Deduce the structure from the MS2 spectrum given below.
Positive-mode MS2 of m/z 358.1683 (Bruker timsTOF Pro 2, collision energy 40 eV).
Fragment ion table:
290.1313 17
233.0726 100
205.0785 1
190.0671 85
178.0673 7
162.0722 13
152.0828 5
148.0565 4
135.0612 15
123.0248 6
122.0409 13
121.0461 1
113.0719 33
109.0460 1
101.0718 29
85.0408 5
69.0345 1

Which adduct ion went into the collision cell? [M+H]+. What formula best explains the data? C18H20FN5O2. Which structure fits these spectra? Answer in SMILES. O=C(NCCCn1ccnc1)NCCc1coc(-c2ccc(F)cc2)n1.
